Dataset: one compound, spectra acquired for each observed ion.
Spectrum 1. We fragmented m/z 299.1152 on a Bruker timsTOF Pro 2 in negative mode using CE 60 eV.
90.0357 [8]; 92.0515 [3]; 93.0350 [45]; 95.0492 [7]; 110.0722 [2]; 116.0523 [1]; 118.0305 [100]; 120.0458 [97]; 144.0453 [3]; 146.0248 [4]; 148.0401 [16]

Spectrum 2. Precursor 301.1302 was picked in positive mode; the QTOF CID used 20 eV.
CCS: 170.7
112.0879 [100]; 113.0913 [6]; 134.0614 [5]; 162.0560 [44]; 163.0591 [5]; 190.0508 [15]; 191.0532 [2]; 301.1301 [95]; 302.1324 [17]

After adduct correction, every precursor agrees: 300.1225 from 299.1152 as [M-H]-, 300.1229 from 301.1302 as [M+H]+.
FORMULA	C15H16N4O3
FRAGMENTS	from the [M-H]- precursor, 148.0401 C8H6NO2-, 120.0458 C7H6NO-, 118.0305 C7H4NO-, 93.0350 C6H5O-, 90.0357 C6H4N-
SMILES	Cc1cc(NC(=O)CN2C(=O)COc3ccccc32)n(C)n1
